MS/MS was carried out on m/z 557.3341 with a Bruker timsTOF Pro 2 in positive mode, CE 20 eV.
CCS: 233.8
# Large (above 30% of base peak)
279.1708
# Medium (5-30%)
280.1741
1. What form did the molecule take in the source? [2M+H]+
2. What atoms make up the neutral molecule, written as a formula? C15H22N2O3
3. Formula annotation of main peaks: 279.1708 C15H23N2O3+
